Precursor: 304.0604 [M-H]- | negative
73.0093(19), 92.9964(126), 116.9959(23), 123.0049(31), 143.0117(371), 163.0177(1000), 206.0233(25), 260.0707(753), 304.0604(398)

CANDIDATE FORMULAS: C13H11F4NO3 (+0.6 ppm), C8H20NO7PS (-7.0 ppm), C9H7F4N7O (+9.4 ppm); 57 CHNOPSFCl formulas within 10 ppm
FORMULA: C13H11F4NO3
NEUTRAL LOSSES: CO2 (carbon dioxide) to 260.0707
SMILES: FC(F)(F)c1cc(F)cc(C(=O)N2CCC(C(=O)O)C2)c1
INSTRUMENT: Bruker timsTOF Pro 2
COLLISION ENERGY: stepped 20/40/60 eV
CCS: 165.2
